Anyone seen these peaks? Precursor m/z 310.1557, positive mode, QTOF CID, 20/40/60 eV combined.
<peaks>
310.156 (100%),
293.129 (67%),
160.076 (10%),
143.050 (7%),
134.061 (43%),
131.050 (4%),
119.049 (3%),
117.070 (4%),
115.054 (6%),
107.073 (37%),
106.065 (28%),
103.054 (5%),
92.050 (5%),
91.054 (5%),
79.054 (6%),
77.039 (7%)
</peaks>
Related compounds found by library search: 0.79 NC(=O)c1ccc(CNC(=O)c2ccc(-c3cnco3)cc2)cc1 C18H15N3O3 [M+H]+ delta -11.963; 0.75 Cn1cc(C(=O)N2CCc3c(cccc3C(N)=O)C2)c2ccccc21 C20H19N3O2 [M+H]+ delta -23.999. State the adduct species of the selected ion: [M+H]+. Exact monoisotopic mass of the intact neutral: 309.1477. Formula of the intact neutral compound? C18H19N3O2. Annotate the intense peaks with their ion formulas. 293.129 C18H17N2O2+, 160.076 C10H10NO+, 143.050 C10H7O+, 134.061 C8H8NO+, 115.054 C9H7+, 107.073 C7H9N+, 106.065 C7H8N+, 77.039 C6H5+. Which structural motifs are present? amide; benzene ring; pyridine. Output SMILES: Cc1ccc(CC(=O)N2CCc3c(cccc3C(N)=O)C2)cn1.
